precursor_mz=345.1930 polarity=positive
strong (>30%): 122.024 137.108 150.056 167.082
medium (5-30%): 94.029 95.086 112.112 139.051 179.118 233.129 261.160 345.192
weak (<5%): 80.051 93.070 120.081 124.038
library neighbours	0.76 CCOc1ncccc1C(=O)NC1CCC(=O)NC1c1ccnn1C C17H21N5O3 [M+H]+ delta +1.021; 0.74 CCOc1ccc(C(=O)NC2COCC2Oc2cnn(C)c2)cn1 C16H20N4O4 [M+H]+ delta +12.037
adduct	[M+H]+
candidate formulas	C10H26ClFN8O2 (+1.7 ppm), C16H29N2O4P (-2.2 ppm), C18H24N4O3 (+2.6 ppm), C11H29FN6OS2 (+8.4 ppm); 42 CHNOPSFCl formulas within 10 ppm
formula	C18H24N4O3
fragments	167.082 C8H11N2O2+, 150.056 C8H8NO2+, 137.108 C8H13N2+, 122.024 C6H4NO2+, 94.029 C5H4NO+
smiles	CCOc1ncccc1C(=O)NC1(c2noc(C)n2)CCCCCC1
instrument	Bruker timsTOF Pro 2
collision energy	stepped 20/40/60 eV
ccs	179.8
